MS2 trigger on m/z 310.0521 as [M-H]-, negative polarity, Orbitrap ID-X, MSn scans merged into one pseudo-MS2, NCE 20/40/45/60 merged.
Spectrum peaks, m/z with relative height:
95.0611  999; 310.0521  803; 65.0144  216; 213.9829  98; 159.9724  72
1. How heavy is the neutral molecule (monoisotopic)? 311.0592
2. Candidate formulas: C10H18NO6PS (+0.4 ppm), C14H15Cl2N3O (+0.5 ppm), C15H12F3NOS (+0.7 ppm), C6H13ClF3N5O4 (-4.6 ppm); 35 CHNOPSFCl formulas within 5 ppm
3. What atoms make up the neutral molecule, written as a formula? C14H15Cl2N3O
4. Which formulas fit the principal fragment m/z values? 213.9829 C9H6Cl2NO-; 159.9724 C6H4Cl2N-; 95.0611 C5H7N2-
5. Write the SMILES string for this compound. c1c(Cl)cc(Cl)cc1NC(=O)CCn1nc(C)cc1C
